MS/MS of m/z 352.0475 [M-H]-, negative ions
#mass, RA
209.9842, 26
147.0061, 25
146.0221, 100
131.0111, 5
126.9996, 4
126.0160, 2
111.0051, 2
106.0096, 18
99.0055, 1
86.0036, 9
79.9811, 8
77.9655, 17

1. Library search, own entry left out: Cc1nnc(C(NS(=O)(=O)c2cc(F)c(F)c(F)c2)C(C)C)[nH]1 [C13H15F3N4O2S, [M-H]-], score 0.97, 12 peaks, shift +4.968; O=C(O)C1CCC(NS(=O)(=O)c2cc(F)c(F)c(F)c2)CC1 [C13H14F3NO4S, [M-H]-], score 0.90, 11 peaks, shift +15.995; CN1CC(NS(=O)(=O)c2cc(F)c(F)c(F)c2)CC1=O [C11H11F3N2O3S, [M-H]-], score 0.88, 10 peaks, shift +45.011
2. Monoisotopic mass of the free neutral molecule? 353.0545
3. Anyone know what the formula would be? C13H14F3NO5S
4. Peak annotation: 209.9842 C6H3F3NO2S-, 131.0111 C6H2F3-, 79.9811 H2NO2S-, 77.9655 NO2S-
5. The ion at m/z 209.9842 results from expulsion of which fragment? C7H10O3
6. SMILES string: Fc1cc(S(=O)(=O)NCC2(C(=O)O)CCOCC2)cc(F)c1F
7. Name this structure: 4-[(3,4,5-trifluorobenzenesulfonamido)methyl]oxane-4-carboxylic acid
8. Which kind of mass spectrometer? Bruker timsTOF Pro 2
9. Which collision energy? 60 eV
10. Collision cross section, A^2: 169.0
